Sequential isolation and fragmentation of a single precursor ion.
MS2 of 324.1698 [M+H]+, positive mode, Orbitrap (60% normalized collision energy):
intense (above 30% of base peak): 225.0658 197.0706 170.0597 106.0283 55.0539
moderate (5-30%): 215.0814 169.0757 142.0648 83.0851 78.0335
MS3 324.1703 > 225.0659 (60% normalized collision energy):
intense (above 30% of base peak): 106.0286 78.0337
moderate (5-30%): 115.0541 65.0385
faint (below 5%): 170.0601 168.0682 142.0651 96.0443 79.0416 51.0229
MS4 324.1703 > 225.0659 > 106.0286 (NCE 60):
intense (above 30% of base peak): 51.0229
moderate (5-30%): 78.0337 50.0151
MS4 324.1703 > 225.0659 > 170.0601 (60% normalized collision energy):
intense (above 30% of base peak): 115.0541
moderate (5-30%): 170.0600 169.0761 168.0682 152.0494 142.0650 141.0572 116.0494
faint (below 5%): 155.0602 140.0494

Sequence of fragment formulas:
C19H22N3O2+ -(C6H13N)-> C13H9N2O2+ -(C7H5NO)-> C6H4NO+
C19H22N3O2+ -(C6H13N)-> C13H9N2O2+ -(C2HNO)-> C11H8NO+
Determine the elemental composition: C19H21N3O2. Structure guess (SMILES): O=C(Nc1cccc(C(=O)NC2CCCCC2)c1)c1cccnc1.
